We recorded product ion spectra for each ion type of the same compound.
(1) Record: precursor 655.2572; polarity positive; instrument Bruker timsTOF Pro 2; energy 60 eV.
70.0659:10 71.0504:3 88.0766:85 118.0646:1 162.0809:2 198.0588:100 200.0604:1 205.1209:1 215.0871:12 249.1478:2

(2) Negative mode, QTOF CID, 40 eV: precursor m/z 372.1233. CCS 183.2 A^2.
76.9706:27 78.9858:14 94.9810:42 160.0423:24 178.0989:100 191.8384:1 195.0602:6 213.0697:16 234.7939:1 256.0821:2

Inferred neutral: 327.1250 from 655.2572 as [2M+H]+, 327.1251 from 372.1233 as [M+HCOO]-
Q: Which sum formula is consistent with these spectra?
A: C14H21N3O4S
Q: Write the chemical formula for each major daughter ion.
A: from the [M+HCOO]- precursor, 213.0697 C9H13N2O2S-; 195.0602 C9H11N2OS-; 178.0989 C9H12N3O-; 78.9858 CH3O2S-; 76.9706 CHO2S-
Q: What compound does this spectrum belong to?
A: 1-{[3-(N-methylmethanesulfonamido)phenyl]methyl}-3-[(1s,3s)-3-hydroxycyclobutyl]urea
Q: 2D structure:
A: C1C(O)CC1NC(=O)NCc1cccc(N(C)S(C)(=O)=O)c1
